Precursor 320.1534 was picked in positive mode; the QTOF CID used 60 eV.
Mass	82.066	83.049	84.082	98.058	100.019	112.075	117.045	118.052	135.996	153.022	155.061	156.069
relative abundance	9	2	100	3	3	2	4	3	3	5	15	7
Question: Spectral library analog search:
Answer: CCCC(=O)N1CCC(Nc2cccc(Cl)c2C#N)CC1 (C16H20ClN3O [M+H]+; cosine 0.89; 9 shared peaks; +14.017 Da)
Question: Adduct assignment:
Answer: [M+H]+
Question: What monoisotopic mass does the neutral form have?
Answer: 319.1451
Question: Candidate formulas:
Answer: C15H21N5OS (-1.7 ppm), C17H22ClN3O (+3.1 ppm), C11H24ClF2N3O3 (-4.1 ppm), C11H23F2NO7 (+5.8 ppm), C13H26N3O2PS (-6.9 ppm); 33 CHNOPSFCl formulas within 10 ppm
Question: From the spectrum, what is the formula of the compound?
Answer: C17H22ClN3O
Question: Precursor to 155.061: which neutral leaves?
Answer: C7H16ClNO
Question: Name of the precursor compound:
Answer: 2-chloro-4-{[1-(3-methylbutanoyl)piperidin-4-yl]amino}benzonitrile
Question: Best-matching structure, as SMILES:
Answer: CC(C)CC(=O)N1CCC(Nc2ccc(C#N)c(Cl)c2)CC1
